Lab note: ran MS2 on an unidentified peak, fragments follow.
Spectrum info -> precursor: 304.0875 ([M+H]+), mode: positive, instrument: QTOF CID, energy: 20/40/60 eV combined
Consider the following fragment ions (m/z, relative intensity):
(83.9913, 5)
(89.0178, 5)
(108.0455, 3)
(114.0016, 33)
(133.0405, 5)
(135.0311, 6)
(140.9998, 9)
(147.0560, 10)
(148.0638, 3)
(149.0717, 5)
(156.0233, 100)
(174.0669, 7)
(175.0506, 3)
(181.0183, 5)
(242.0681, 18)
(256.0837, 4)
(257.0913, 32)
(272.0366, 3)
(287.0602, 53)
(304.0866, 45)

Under [M+H]+, neutral M equals 304.0875 - 1.0073 = 303.0802 Da.
Formula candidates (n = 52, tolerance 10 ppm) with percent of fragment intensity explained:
C7H19Cl2N7S +0.8 ppm, 66%
C9H16ClF2N3O4 +1.6 ppm, 63%
C8H16F2N3O5P +2.2 ppm, 65%
C13H13N5O2S +4.1 ppm, 77%
Formula C13H13N5O2S matches the most product ion signal (+4.1 ppm, 10 rings plus double bonds).
The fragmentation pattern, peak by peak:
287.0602 C13H11N4O2S+, loss of ammonia (H3N)
257.0913 C12H11N5O2+, loss of CH3S
242.0681 C11H8N5O2+, loss of C2H6S
181.0183 C6H5N4OS+, loss of C7H9NO
147.0560 C8H7N2O+, loss of C5H7N3OS
135.0311 C5H3N4O+, loss of C8H11NOS
133.0405 C7H5N2O+, loss of C6H9N3OS
Substructures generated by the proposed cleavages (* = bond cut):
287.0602 *c1[nH]nc(SC)c1-c1nc(-c2ccc(OC)cc2)no1
257.0913 *c1n[nH]c(N)c1-c1nc(-c2ccc(OC)cc2)no1
242.0681 *Oc1ccc(-c2noc(-c3c(*)n[nH]c3N)n2)cc1
181.0183 *c1noc(-c2c(SC)n[nH]c2*)n1
Final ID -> COc1ccc(-c2noc(-c3c(SC)n[nH]c3N)n2)cc1 | C13H13N5O2S
